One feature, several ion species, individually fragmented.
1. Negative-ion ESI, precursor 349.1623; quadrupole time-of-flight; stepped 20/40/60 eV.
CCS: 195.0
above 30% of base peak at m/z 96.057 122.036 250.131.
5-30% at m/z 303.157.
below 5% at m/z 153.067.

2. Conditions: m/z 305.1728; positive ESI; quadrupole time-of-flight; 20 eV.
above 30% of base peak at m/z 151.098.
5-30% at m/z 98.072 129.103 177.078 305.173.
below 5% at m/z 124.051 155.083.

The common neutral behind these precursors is 304.1641 from 349.1623 as [M+HCOO]-, 304.1655 from 305.1728 as [M+H]+.
formula: C14H20N6O2
fragments: from the [M+HCOO]- precursor, 303.157 C14H19N6O2-; 250.131 C11H16N5O2-; 122.036 C5H4N3O-; 96.057 C4H6N3-
smiles: Cc1cc(NC(=O)NCC2CC(=O)N(C)C2)nn1CCC#N
